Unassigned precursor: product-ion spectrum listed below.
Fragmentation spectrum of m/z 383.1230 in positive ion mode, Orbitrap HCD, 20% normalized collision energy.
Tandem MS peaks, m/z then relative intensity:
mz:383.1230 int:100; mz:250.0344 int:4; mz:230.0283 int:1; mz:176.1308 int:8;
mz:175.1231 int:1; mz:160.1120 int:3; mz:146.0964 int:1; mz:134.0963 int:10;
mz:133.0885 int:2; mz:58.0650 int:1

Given [M+H]+, one obtains M = 383.1230 - 1.0073 = 382.1157 Da.
Elemental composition C18H20F2N2O3S (-1.4 ppm, RDBE 9), picked from 72 formulas within 5 ppm.
Going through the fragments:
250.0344 C9H10F2NO3S+, loss of C9H11N
176.1308 C11H16N2+, loss of C7H5F2O3S
160.1120 C11H14N+, loss of C7H7F2NO3S
134.0963 C9H12N+, loss of C9H9F2NO3S
Spectrum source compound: CN1CCN(S(=O)(=O)c2ccccc2OC(F)F)C(c2ccccc2)C1, C18H20F2N2O3S.
